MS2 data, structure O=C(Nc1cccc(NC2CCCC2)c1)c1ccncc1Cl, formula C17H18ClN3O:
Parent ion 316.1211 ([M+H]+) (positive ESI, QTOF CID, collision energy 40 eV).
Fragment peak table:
HIGH: [110.061 / 114.011 [C5H5ClN+] / 139.990 [C6H3ClNO+] / 212.082 [C12H10N3O+] / 230.049 [C12H9ClN3+] / 248.059 [C12H11ClN3O+]]
MID: [92.050 [C6H6N+] / 93.034 / 111.996 [C5H3ClN+] / 113.003 / 135.056 [C7H7N2O+] / 139.006 [C6H4ClN2+] / 184.088 [C11H10N3+] / 194.072 [C12H8N3+] / 220.064 [C11H11ClN3+]]
CCS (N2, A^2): 181.8
